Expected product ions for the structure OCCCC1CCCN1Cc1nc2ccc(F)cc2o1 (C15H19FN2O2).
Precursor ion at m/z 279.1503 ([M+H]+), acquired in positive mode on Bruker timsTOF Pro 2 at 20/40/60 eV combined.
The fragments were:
strong (>30%): 142.1232 [C8H16NO+] 279.1512 [C15H20FN2O2+]
medium (5-30%): 84.0810 [C5H10N+] 111.0808 [C7H11O+]
weak (<5%): 67.0546 [C5H7+] 69.0337 [C4H5O+] 95.0859 [C7H11+] 113.0964 [C7H13O+]
CCS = 163.2
